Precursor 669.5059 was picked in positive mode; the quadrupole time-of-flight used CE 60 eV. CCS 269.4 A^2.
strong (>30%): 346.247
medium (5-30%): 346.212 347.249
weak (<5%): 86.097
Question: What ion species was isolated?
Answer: [2M+Na]+
Question: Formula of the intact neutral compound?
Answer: C18H33N3O2
Question: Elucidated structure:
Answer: CC(C)N1CCC(NC(=O)CN2CCC3(CCCOC3)C2)CC1
